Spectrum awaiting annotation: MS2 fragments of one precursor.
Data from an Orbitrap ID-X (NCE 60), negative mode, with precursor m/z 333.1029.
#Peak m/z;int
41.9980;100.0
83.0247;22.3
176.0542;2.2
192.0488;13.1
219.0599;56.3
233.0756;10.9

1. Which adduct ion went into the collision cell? [M-H]-
2. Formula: C15H18N4O3S
3. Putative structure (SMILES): CNC(=O)NC(=O)Cn1cnc2sc3c(c2c1=O)CCCCC3
